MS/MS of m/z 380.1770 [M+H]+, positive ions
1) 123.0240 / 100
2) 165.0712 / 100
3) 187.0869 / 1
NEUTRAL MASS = 379.1696
FORMULA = C22H22FN3O2
PRECURSOR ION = C22H23FN3O2+
NAME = droperidol
SMILES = c1(F)ccc(C(=O)CCCN2CC=C(n3c(=O)[nH]c4ccccc43)CC2)cc1
INSTRUMENT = Orbitrap ID-X
COLLISION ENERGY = 60% (normalized)
